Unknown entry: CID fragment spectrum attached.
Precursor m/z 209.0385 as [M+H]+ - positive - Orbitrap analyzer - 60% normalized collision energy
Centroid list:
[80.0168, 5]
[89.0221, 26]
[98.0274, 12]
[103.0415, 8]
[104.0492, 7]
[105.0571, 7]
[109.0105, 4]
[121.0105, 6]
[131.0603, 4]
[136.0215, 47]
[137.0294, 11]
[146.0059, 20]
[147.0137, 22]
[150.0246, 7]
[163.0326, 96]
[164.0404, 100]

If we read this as [M+H]+, the neutral should be 209.0385 - 1.0073 = 208.0312 Da.
Got 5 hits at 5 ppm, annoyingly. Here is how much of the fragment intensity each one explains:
C7H2F2N6 +1.6 ppm, 3%
C6H9FN2O3S -2.7 ppm, 5%
C9H8N2O2S +2.8 ppm, 93%
C8H10ClFO3 +4.7 ppm, 53%
Only C9H8N2O2S explains m/z 136.0215, assigning it to C7H6NS+; C8H10ClFO3 does not.
Top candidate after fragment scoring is C9H8N2O2S at +2.8 ppm with RDBE 7.
Peak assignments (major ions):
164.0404 C8H8N2S+, loss of CHO2
163.0326 C8H7N2S+, loss of formic acid (or H2O + CO) (CH2O2)
147.0137 C8H5NS+, loss of CH4NO2
146.0059 C8H4NS+, loss of CH5NO2
136.0215 C7H6NS+, loss of C2H3NO2
Annotation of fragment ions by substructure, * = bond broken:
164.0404 *Cc1ccc2nc(N)sc2c1
163.0326 *Cc1ccc2nc(N)sc2c1
147.0137 *Cc1ccc2nc(*)sc2c1
146.0059 *Cc1ccc2nc(*)sc2c1
What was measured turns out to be Nc1nc2ccc(CC(=O)O)cc2s1, i.e. C9H8N2O2S.
